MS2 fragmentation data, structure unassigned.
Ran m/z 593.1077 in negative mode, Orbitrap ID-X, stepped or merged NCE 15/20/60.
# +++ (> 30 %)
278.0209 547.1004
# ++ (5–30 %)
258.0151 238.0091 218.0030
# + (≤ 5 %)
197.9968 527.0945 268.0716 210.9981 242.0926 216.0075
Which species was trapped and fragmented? [M+HCOO]-
Identify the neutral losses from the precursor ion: CH2O2 (formic acid from the adduct) to 547.1004
Composition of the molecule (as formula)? C23H16F8N4O3
What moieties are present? amide; urea; benzene ring; pyridine; trifluoromethyl; aryl fluoride
What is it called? APS6-45
Canonical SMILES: CNC(=O)c1cc(Oc2ccc(NC(=O)Nc3cc(C(F)(C(F)(F)F)C(F)(F)F)ccc3F)cc2)ccn1
